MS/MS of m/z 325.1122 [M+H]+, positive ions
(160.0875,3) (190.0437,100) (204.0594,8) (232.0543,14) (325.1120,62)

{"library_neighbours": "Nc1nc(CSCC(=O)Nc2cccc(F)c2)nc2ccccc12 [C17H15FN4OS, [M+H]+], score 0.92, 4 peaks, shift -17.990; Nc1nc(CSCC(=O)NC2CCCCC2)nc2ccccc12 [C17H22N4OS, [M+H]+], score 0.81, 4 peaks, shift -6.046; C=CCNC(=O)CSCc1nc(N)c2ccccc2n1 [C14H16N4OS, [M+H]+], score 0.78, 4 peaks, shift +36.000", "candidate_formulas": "C17H16N4OS (+1.4 ppm), C9H20N6O3S2 (+3.4 ppm), C14H22F2O2S2 (+6.2 ppm), C13H19ClF6 (-9.3 ppm); 64 CHNOPSFCl formulas within 10 ppm", "formula": "C17H16N4OS", "fragments": "232.0543 C11H10N3OS+; 204.0594 C10H10N3S+; 190.0437 C9H8N3S+", "rdbe": "12", "name": "2-{[(4-aminoquinazolin-2-yl)methyl]sulfanyl}-N-phenylacetamide", "smiles": "c1ccc(NC(=O)CSCc2nc(N)c3ccccc3n2)cc1", "instrument": "Bruker timsTOF Pro 2", "collision_energy": "20 eV", "ccs": "176.7"}
